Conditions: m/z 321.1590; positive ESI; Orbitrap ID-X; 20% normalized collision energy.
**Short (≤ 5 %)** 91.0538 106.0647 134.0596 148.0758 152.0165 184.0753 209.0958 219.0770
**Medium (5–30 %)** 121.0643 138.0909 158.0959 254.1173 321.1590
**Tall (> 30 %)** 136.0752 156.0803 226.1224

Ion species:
[M+H]+
What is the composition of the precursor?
C20H21N2O2+
What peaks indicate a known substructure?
91.0538 = benzyl/tropylium
Based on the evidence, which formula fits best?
C20H20N2O2
Rings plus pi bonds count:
12
Chemical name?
N-[2-(4-hydroxyphenyl)ethyl]-2-phenyl-2-(1H-pyrrol-1-yl)acetamide
Give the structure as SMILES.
O=C(NCCc1ccc(O)cc1)C(c1ccccc1)n1cccc1
